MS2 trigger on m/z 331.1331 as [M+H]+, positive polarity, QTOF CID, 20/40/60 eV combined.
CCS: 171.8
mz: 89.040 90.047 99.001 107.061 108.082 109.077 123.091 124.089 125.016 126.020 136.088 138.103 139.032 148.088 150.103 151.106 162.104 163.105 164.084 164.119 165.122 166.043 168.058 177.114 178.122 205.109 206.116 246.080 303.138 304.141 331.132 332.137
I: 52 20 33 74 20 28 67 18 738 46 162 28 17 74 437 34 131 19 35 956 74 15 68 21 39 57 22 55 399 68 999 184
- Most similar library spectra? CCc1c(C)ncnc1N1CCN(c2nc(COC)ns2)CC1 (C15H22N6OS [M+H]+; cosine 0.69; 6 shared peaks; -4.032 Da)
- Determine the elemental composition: C17H19ClN4O
- Which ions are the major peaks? 303.138 C16H20ClN4+, 164.119 C9H14N3+, 150.103 C8H12N3+, 148.088 C8H10N3+, 125.016 C7H6Cl+
- Present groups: lactam, benzene ring, piperazine, pyrimidine, aryl chloride
- Assigned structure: Cc1cc(C)nc(N2CCN(Cc3cccc(Cl)c3)C(=O)C2)n1
- Name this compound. 1-[(3-chlorophenyl)methyl]-4-(4,6-dimethylpyrimidin-2-yl)piperazin-2-one
